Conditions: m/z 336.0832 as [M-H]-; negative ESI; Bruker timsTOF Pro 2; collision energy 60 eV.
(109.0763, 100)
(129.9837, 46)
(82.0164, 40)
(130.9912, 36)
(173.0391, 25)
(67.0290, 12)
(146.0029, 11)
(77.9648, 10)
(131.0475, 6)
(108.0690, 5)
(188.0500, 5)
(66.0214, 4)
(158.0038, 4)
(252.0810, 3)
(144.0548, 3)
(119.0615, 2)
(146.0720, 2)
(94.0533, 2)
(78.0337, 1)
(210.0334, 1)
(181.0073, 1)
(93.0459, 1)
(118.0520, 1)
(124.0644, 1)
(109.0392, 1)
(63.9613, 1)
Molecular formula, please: C12H17F2N3O4S
What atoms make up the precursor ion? C12H16F2N3O4S-
Give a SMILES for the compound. CC(C)n1cnc(S(=O)(=O)N2CCC(F)(F)C(C(=O)O)C2)c1
